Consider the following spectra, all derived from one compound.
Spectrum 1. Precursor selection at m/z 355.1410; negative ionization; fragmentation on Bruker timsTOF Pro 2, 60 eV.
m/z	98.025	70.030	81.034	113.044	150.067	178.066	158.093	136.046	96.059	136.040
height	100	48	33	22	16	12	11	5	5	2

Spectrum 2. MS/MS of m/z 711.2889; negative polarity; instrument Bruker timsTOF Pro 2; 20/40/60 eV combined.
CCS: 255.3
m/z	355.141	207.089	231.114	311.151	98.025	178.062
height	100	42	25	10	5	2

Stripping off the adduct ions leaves 356.1483 from 355.1410 as [M-H]-; 356.1481 from 711.2889 as [2M-H]-.
Question: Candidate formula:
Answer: C18H20N4O4
Question: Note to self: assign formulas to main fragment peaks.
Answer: from the [M-H]- precursor, 150.067 C7H8N3O-; 98.025 C4H4NO2-; 81.034 C5H5O-; 70.030 C3H4NO-
Question: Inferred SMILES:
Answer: c1cc(CN2CC(C(=O)Nc3ccn(CC(=O)O)n3)CC2=O)ccc1C
Question: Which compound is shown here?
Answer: 2-(3-{1-[(4-methylphenyl)methyl]-5-oxopyrrolidine-3-amido}-1H-pyrazol-1-yl)acetic acid
